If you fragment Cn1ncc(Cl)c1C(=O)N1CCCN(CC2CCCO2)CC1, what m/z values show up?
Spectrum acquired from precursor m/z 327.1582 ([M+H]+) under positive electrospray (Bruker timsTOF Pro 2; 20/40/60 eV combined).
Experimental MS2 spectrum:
- S (over 30%): 327.1603 [C15H24ClN4O2+] 143.0013 [C5H4ClN2O+]
- M (5 to 30%): 212.0592 [C9H11ClN3O+] 200.0591 [C8H11ClN3O+]
- W (up to 5%): 284.1166 [C13H19ClN3O2+] 243.1013 [C10H16ClN4O+] 226.0748 [C10H13ClN3O+] 186.0434 [C7H9ClN3O+] 172.0279 [C6H7ClN3O+] 142.1233 [C8H16NO+] 140.1076 [C8H14NO+] 128.1076 [C7H14NO+] 87.9958 85.0656 [C5H9O+] 80.0376 [C4H4N2+]
